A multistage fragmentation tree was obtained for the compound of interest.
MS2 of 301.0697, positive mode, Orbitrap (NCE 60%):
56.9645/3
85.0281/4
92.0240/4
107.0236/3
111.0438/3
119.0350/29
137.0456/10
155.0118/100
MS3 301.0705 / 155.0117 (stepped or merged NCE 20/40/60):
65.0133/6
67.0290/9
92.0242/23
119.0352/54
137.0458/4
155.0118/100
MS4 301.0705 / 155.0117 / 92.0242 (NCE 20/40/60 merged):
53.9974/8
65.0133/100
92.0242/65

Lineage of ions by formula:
C11H14ClN4O4+, minus C6H10O4 gives C5H4ClN4+
{"adduct": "[M+H]+", "formula": "C11H13ClN4O4", "smiles": "CC1(O)C(O)C(CO)OC1n1cnc2c(Cl)ncnc21"}
